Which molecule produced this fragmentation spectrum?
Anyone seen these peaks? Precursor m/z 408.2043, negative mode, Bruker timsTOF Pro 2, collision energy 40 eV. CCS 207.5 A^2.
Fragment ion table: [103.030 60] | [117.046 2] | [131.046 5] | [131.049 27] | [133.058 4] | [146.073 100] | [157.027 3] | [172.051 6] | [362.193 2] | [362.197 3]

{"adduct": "[M+HCOO]-", "neutral_mass": "363.2059", "precursor_ion": "C22H26N5O3-", "fragments": "172.051 C9H6N3O-; 146.073 C8H8N3-; 103.030 C6H3N2-", "formula": "C21H25N5O", "rdbe": "12", "groups": "amide, tertiary amine, aniline nitrogen, nitrile, benzene ring, pyridine, piperidine", "smiles": "C(C(=O)NC1CCN(Cc2ccccc2)CC1)N(C)c1ccc(C#N)cn1"}
